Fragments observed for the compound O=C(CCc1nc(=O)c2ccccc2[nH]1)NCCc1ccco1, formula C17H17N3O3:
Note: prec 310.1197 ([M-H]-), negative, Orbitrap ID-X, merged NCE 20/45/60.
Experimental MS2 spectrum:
30-100%: 171.0555 [C10H7N2O-] / 199.0503 [C11H7N2O2-] / 310.1187 [C17H16N3O3-]. 5-30%: 173.0711 [C10H9N2O-] / 216.0768 [C11H10N3O2-]. 0-5%: 158.0477 [C9H6N2O-].
